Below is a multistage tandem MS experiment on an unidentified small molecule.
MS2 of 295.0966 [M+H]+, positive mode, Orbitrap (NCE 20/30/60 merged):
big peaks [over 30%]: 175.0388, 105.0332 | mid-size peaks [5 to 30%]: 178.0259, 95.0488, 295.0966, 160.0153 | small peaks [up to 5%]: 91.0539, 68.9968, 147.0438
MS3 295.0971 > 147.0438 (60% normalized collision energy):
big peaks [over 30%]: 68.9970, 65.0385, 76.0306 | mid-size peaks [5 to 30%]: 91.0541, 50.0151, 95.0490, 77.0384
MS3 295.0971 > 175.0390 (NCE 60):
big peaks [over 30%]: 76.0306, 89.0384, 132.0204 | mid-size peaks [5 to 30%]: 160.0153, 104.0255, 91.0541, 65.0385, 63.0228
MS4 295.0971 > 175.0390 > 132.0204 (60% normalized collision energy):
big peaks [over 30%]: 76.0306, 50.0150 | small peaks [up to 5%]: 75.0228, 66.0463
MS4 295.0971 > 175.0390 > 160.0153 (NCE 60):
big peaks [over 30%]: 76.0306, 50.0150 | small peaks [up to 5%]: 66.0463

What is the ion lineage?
C18H15O4+ -(C9H8O2)-> C9H7O2+
C18H15O4+ -(C8H8O)-> C10H7O3+ -(C2H3O)-> C8H4O2+
C18H15O4+ -(C8H8O)-> C10H7O3+ -(CH3)-> C9H4O3+
Neutral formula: C18H14O4. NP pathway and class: Shikimates and Phenylpropanoids > Flavonoids. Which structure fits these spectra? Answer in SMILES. COc1c(C(=O)CC(=O)c2ccccc2)ccc2occc12. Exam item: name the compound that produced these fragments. Pongamol. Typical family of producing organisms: Fabaceae.
